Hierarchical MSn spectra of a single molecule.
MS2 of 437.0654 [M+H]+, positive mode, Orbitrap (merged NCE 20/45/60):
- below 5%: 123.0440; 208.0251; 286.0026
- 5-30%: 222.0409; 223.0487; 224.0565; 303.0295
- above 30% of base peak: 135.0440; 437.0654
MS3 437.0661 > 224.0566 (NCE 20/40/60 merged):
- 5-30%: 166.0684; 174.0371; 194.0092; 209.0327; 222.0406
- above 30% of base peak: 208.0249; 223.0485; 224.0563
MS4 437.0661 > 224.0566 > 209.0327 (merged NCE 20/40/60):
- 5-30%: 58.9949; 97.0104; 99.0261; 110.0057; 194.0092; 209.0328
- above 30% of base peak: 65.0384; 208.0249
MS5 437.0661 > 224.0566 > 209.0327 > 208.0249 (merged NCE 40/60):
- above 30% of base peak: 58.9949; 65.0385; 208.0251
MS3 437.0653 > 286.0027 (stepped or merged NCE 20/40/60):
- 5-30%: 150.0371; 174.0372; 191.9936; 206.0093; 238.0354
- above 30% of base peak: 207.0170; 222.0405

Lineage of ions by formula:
C19H21N2O4S3+ -(C8H7NO4S)-> C11H14NS2+ -(CH3)-> C10H11NS2+ -(H)-> C10H10NS2+
C19H21N2O4S3+ -(C8H9NO2)-> C11H12NO2S3+
formula	C19H20N2O4S3
smiles	n1c(C(C)(C)C)csc1-c1csc(S(=O)(=O)NCc2ccc3c(c2)OCO3)c1
name	N-[(2H-1,3-BENZODIOXOL-5-YL)METHYL]-4-(4-TERT-BUTYL-1,3-THIAZOL-2-YL)THIOPHENE-2-SULFONAMIDE
